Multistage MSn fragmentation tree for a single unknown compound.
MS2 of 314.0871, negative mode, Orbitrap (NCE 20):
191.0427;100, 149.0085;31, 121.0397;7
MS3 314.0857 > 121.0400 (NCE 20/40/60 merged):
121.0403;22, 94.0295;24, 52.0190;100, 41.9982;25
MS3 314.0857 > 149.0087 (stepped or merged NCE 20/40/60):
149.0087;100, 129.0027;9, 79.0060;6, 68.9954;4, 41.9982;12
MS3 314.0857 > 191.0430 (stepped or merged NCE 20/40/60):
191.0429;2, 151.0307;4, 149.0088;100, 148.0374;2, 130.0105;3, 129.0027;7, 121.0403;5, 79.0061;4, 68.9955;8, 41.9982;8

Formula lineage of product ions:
C12H11F3N5O2- -(C6H6F3N3O)-> C6H5N2O-
1. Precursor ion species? [M-H]-
2. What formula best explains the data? C12H12F3N5O2
3. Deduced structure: CC(C(=O)Nc1cnn(C)c1)n1nc(C(F)(F)F)ccc1=O
